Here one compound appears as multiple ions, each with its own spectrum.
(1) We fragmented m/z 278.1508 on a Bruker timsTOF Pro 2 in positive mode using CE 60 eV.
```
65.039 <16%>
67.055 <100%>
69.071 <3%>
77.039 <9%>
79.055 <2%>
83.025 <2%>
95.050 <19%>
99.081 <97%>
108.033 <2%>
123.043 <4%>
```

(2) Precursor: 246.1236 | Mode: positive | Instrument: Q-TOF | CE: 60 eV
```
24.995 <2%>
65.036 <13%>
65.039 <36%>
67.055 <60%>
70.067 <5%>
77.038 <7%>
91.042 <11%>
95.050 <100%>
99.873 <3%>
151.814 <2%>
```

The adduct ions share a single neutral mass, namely 277.1435 from 278.1508 as [M+H]+, 277.1425 from 246.1236 as [M+H-CH3OH]+.
Which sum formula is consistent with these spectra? C14H19N3O3
Identify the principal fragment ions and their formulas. from the [M+H]+ precursor, 99.081 C6H11O+; 95.050 C6H7O+; 69.071 C5H9+; 67.055 C5H7+; 65.039 C5H5+
Best-matching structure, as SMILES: C1CCC(OC)(c2nc(-c3coc(CCC)n3)no2)C1
